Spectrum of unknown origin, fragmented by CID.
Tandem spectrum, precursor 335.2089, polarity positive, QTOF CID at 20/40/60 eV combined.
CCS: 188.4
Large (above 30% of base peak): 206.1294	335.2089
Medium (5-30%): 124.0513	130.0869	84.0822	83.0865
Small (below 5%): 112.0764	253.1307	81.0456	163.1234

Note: [M+H]+ assumed; M = 335.2089 - 1.0073 = 334.2016 Da.
The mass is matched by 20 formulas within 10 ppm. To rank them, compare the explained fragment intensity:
C17H26N4O3 +3.4 ppm, 100%
C14H27FN4O4 0.0 ppm, 99%
C15H31N2O4P -1.6 ppm, 99%
C16H31ClN2O3 -2.1 ppm, 99%
Candidate C17H26N4O3 preferred (+3.4 ppm, RDBE 7); candidates such as C14H27FN4O4 achieve the same coverage only with more heteroatom kinds.
Interpretation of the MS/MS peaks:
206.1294 C11H16N3O+, loss of C6H11NO2
130.0869 C6H12NO2+, loss of C11H15N3O
124.0513 C5H6N3O+, loss of C12H21NO2
84.0822 C5H10N+, loss of C12H17N3O3
83.0865 C6H11+, loss of C11H16N4O3
Bond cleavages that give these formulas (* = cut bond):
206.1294 *C(=O)Nc1cn(C)nc1C1CCCCC1
130.0869 *N1CCC(C)(C(=O)O)C1
124.0513 *C(=O)Nc1cn(C)nc1*
84.0822 *N1CCC(*)(C)C1
Match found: C17H26N4O3 / Cn1cc(NC(=O)N2CCC(C)(C(=O)O)C2)c(C2CCCCC2)n1
